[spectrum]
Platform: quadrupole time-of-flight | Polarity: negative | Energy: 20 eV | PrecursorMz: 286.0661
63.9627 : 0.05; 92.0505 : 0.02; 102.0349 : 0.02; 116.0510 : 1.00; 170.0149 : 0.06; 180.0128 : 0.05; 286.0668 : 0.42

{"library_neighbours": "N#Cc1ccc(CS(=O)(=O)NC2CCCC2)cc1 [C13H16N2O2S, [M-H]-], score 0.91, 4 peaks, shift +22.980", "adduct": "[M-H]-", "formula": "C14H13N3O2S", "fragments": "180.0128 C8H6NO2S-; 170.0149 C6H6N2O2S-; 116.0510 C8H6N-; 63.9627 O2S-", "smiles": "N#Cc1ccc(CS(=O)(=O)NCc2cccnc2)cc1", "name": "1-(4-cyanophenyl)-N-[(pyridin-3-yl)methyl]methanesulfonamide"}
